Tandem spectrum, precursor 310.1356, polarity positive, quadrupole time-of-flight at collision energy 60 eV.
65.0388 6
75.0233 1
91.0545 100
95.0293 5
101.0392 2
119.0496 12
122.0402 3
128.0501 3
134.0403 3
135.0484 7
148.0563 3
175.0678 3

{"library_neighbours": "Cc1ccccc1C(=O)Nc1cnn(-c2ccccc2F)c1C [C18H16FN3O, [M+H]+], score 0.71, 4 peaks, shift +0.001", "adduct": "[M+H]+", "neutral_mass": "309.1277", "formula": "C18H16FN3O", "groups": "amide; benzene ring; pyrazole; aryl fluoride", "smiles": "Cc1ccccc1C(=O)NCc1ccn(-c2ccccc2F)n1"}
